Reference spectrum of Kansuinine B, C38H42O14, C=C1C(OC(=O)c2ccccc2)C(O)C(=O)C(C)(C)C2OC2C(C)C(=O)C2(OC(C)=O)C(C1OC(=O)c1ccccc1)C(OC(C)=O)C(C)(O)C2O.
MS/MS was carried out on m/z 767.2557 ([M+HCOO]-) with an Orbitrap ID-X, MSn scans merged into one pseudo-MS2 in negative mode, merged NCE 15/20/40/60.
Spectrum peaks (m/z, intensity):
(417.155, 0.06) (357.134, 0.07) (339.123, 0.05) (121.029, 1.00) [C7H5O2-] (77.040, 0.04) [C6H5-] (59.013, 0.05) [C2H3O2-]
